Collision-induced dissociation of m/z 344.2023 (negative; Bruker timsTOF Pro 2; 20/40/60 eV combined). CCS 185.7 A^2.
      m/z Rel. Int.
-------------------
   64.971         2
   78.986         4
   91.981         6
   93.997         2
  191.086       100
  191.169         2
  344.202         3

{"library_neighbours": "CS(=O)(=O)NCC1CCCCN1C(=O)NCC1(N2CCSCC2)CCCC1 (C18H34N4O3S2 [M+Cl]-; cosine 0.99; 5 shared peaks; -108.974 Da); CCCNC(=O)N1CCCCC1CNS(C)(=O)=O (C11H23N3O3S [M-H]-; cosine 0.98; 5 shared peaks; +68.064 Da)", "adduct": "[M-H]-", "candidate_formulas": "C16H31N3O3S (+2.8 ppm), C13H29F2N3O5 (+5.9 ppm), C11H29F2N7OS (-7.7 ppm); 24 CHNOPSFCl formulas within 10 ppm", "formula": "C16H31N3O3S", "fragments": "191.086 C7H15N2O2S-, 91.981 CH2NO2S-, 78.986 CH3O2S-", "smiles": "CS(=O)(=O)NCC1CCCCN1C(=O)NC1CCCCCCC1"}
